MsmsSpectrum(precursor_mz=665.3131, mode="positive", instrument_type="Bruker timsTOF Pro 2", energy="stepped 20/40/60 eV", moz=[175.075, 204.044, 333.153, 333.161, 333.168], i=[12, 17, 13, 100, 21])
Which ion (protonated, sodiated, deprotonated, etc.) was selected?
[2M+H]+
Based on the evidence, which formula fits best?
C21H20N2O2
Precursor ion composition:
C42H41N4O4+
Determine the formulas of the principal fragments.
333.161 C21H21N2O2+, 175.075 C11H11O2+
Q: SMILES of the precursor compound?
CC1(C)COc2c(C(=O)NC3(c4cccc(C#N)c4)CC3)cccc21
